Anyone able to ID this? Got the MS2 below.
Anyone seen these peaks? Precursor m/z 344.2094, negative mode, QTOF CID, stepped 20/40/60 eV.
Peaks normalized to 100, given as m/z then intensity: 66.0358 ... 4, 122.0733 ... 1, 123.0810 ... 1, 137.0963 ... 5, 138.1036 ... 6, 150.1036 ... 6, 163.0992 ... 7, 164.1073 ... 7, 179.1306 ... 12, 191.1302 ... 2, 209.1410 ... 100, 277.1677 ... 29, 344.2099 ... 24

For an [M-H]- ion, the uncharged species has mass 344.2094 + 1.0073 = 345.2167 Da.
18 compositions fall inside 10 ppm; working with C18H27N5O2 (+0.6 ppm; RDBE 8).
Assign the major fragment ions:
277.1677 C14H21N4O2-, loss of C4H5N
209.1410 C10H17N4O-, loss of C8H9NO
179.1306 C9H15N4-, loss of C9H11NO2
164.1073 C10H14NO-, loss of C8H12N4O
163.0992 C8H11N4-, loss of C10H15NO2
150.1036 C8H12N3-, loss of C10H14N2O2
138.1036 C7H12N3-, loss of C11H14N2O2
66.0358 C4H4N-, loss of C14H22N4O2
Proposed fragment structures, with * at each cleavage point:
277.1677 *C(C)CC(=O)N1CCOC(c2nc(C(C)(C)C)n[nH]2)C1
209.1410 *N1CCOC(c2nc(C(C)(C)C)n[nH]2)C1
150.1036 *CC(*)c1nc(C(C)(C)C)n[nH]1
138.1036 *C(*)c1nc(C(C)(C)C)n[nH]1
Top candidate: 1-[2-(3-tert-butyl-1H-1,2,4-triazol-5-yl)morpholin-4-yl]-3-(1H-pyrrol-1-yl)butan-1-one, C18H27N5O2, SMILES CC(CC(=O)N1CCOC(c2nc(C(C)(C)C)n[nH]2)C1)n1cccc1
